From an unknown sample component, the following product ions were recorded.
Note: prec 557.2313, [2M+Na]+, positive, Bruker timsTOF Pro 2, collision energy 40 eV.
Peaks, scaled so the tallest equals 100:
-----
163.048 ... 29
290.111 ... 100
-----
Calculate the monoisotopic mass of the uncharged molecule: 267.1219. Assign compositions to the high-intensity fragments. 290.111 C12H17N3NaO4+. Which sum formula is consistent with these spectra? C12H17N3O4. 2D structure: Cc1cc(C(=O)N2CCOCC2CC(=O)O)nn1C.
